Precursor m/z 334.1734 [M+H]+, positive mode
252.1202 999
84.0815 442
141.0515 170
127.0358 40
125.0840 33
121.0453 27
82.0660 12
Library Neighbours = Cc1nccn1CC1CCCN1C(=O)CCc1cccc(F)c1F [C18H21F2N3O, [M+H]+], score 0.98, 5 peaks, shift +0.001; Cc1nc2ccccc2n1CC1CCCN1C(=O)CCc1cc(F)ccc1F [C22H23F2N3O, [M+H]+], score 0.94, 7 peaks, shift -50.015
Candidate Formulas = C13H19N9O2 (-0.1 ppm), C18H21F2N3O (+2.6 ppm), C17H26ClF2NO (-2.9 ppm); 32 CHNOPSFCl formulas within 10 ppm
Formula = C18H21F2N3O
Fragments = 252.1202 C14H16F2NO+, 141.0515 C8H7F2+, 127.0358 C7H5F2+, 125.0840 C7H11NO+, 84.0815 C5H10N+
Rdbe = 9
Smiles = Cc1nccn1CC1CCCN1C(=O)CCc1cc(F)ccc1F
Instrument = Bruker timsTOF Pro 2
Collision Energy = 40 eV
Ccs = 168.1
